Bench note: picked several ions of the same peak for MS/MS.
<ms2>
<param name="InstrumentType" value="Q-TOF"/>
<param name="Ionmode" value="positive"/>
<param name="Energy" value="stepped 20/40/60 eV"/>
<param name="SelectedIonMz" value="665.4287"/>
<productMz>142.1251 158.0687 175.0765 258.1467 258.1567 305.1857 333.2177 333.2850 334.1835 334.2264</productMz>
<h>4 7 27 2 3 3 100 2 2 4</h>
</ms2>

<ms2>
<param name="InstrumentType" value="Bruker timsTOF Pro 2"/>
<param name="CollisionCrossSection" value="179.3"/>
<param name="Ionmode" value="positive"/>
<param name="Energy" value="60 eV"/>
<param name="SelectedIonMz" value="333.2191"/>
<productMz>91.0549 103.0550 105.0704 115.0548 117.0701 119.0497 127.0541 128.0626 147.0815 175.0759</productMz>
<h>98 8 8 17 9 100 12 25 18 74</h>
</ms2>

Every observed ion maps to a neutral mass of 332.2107 from 665.4287 as [2M+H]+; 332.2118 from 333.2191 as [M+H]+.
FORMULA: C19H28N2O3
FRAGMENTS: from the [M+H]+ precursor, 175.0759 C11H11O2+, 147.0815 C10H11O+, 128.0626 C10H8+, 119.0497 C8H7O+, 91.0549 C7H7+
SMILES: CC1C(N(C)CCO)CCN1C(=O)c1cccc(C2CCOC2)c1
NAME: 2-{methyl[(2R,3R)-2-methyl-1-[3-(oxolan-3-yl)benzoyl]pyrrolidin-3-yl]amino}ethan-1-ol
